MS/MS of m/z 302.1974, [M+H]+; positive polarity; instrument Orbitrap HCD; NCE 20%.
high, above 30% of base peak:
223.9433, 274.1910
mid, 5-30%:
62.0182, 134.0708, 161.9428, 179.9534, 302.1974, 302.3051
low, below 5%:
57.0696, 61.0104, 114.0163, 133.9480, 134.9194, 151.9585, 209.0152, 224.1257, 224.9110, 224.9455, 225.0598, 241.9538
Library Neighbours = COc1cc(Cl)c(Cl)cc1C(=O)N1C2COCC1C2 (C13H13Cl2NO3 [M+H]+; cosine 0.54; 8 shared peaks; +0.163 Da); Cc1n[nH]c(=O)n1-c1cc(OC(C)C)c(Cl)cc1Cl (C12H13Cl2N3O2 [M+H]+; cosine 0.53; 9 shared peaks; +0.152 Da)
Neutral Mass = 301.1903
Candidate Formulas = C16H23N5O (-0.5 ppm), C16H31NS2 (+1.1 ppm), C8H25ClFN9 (-1.4 ppm), C11H23F4N5 (+3.9 ppm), C13H24FN5O2 (-4.2 ppm); 6 CHNOPSFCl formulas within 5 ppm
Formula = C16H23N5O
